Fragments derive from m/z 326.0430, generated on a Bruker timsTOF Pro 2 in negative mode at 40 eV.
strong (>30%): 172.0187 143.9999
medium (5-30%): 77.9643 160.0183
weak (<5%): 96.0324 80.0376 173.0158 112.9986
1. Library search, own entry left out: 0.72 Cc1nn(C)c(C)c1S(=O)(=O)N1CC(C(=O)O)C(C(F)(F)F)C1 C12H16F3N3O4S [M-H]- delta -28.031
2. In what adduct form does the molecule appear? [M-H]-
3. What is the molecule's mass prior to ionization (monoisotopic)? 327.0501
4. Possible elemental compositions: C10H12F3N3O4S (+0.7 ppm), C12H16ClF2NO3S (-1.4 ppm), C6H17ClF2N5O2PS (+1.7 ppm), C15H9F4NO3 (-4.8 ppm), C10H7F2N7O4 (-7.6 ppm); 88 CHNOPSFCl formulas within 10 ppm
5. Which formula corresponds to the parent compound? C10H12F3N3O4S
6. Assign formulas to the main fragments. 172.0187 C5H6N3O2S-; 160.0183 C4H6N3O2S-; 77.9643 NO2S-
7. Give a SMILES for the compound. Cc1[nH]ncc1S(=O)(=O)N1CC(C(=O)O)C(C(F)(F)F)C1
